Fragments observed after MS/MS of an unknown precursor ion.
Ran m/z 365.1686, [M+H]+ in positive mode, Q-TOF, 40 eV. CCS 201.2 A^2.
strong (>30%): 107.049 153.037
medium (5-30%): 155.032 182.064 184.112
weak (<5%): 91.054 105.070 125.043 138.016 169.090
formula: C22H24N2OS
groups: tertiary amine; benzene ring; indole
smiles: Cc1[nH]c2ccccc2c1C1=CCN(Cc2ccc(S(C)=O)cc2)CC1
